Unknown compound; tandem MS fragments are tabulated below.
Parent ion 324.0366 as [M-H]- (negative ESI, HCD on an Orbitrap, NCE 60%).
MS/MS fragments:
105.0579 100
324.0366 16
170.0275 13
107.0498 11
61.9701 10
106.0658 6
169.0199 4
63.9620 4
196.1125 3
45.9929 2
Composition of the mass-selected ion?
C14H14NO4S2-
Annotated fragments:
170.0275 C7H8NO2S-; 169.0199 C7H7NO2S-; 63.9620 O2S-; 61.9701 NOS-
Determine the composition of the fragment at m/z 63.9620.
O2S-
Based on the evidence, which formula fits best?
C14H15NO4S2
Elucidated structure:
Cc1ccc(S(=O)(=O)NS(=O)(=O)c2ccc(C)cc2)cc1
